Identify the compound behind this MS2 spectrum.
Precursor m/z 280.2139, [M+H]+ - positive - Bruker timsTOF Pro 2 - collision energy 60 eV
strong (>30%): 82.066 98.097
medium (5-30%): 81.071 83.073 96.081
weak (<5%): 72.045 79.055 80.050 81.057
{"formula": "C14H25N5O", "groups": "amide, secondary amine, pyrrolidine", "smiles": "CC(C)c1nncn1CCNC(=O)C1NCCC1(C)C"}
